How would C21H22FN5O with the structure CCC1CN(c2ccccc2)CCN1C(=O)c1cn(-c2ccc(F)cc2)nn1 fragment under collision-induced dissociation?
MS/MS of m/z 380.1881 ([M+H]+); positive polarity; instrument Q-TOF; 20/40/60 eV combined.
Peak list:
- 164.0518 (100.0)
- 189.1394 (40.9)
- 380.1886 (23.0)
- 162.0455 (19.8)
- 132.0818 (18.3)
- 136.0702 (17.6)
- 160.1020 (12.4)
- 229.1344 (12.4)
- 124.0578 (11.8)
- 122.0428 (9.2)
- 192.0830 (8.9)
- 109.0458 (8.1) <C7H6F+>
- 104.0504 (7.2)
- 95.0298 (7.0) <C6H4F+>
- 352.1825 (6.9)
- 134.0412 (5.8)
CCS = 199.2
